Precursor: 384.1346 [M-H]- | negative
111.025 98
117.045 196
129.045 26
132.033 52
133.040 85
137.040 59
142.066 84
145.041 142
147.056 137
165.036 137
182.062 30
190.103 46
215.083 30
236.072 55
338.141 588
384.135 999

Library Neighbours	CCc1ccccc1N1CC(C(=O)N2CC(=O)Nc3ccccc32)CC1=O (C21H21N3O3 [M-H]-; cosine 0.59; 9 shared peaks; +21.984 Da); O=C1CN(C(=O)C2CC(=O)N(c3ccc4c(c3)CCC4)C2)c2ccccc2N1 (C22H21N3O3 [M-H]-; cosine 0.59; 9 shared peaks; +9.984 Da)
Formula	C23H19N3O3
Smiles	O=C1CN(C(=O)C2CC(=O)N(c3cccc4ccccc34)C2)c2ccccc2N1
Instrument	Bruker timsTOF Pro 2
Collision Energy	stepped 20/40/60 eV
Ccs	192.6
